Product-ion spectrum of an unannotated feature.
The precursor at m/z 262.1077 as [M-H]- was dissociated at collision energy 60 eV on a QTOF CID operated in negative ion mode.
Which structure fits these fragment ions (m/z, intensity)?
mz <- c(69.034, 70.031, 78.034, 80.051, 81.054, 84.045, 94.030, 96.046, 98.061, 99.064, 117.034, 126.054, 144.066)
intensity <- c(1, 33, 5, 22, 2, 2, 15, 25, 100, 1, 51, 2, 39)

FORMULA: C14H17NO4
GROUPS: carboxylic acid; amide; alcohol; benzene ring; piperidine
SMILES: c1cccc(CC(=O)N2CCCC(O)(C(=O)O)C2)c1
